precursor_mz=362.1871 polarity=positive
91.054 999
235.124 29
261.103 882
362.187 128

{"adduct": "[M+H]+", "formula": "C22H23N3O2", "diagnostic_ions": "91.054 = benzyl/tropylium", "smiles": "O=C(NCC1CCCO1)c1cn(Cc2ccccc2)nc1-c1ccccc1", "instrument": "Bruker timsTOF Pro 2", "collision_energy": "20/40/60 eV combined", "ccs": "192.8"}
